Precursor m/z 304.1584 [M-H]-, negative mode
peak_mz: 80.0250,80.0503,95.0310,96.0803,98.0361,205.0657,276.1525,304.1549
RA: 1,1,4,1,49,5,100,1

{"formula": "C15H20FN5O", "fragments": "95.0310 C6H4F-", "groups": "amide; benzene ring; aryl fluoride", "smiles": "CC(C)(C)CC(NC(=O)Cn1cnnn1)c1ccc(F)cc1", "instrument": "Bruker timsTOF Pro 2", "collision_energy": "20/40/60 eV combined", "ccs": "174.0"}
